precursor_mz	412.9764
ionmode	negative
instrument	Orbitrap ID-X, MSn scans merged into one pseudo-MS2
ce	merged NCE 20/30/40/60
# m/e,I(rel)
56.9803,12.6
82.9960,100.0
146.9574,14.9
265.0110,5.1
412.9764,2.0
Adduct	[M-H]-
Neutral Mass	413.9836
Formula	C15H14N2O4S4
Fragments	265.0110 C11H9N2O2S2-, 146.9574 C4H3O2S2-, 82.9960 C4H3S-
Rdbe	10
Groups	aniline nitrogen, sulfonamide, benzene ring, thiophene
Smiles	Cc1cccc(NS(=O)(=O)c2cccs2)c1NS(=O)(=O)c1cccs1
